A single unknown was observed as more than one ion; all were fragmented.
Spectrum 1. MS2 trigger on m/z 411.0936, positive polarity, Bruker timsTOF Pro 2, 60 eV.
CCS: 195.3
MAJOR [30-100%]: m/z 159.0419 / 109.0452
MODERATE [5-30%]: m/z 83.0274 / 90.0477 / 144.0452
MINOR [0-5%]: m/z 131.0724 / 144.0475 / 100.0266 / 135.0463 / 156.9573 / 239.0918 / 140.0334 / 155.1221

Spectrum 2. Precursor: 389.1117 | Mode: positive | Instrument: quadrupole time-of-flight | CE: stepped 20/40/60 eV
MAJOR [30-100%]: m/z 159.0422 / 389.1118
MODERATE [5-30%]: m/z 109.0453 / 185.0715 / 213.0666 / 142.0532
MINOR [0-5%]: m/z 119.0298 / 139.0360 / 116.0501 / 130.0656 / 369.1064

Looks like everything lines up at 388.1044 from 411.0936 as [M+Na]+, 388.1044 from 389.1117 as [M+H]+ neutral.
Question: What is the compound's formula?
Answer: C20H15F3N2O3
Question: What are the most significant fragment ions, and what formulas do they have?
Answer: from the [M+Na]+ precursor, 159.0419 C8H8NaO2+, 109.0452 C7H6F+
Question: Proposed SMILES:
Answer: Cc1cc(=O)c(C(=O)OCc2ccccc2C(F)(F)F)nn1-c1ccccc1
